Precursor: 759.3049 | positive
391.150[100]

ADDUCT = [2M+Na]+
NEUTRAL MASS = 368.1572
FORMULA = C16H19F3N6O
INSTRUMENT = Bruker timsTOF Pro 2
COLLISION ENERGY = 20 eV
CCS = 283.1
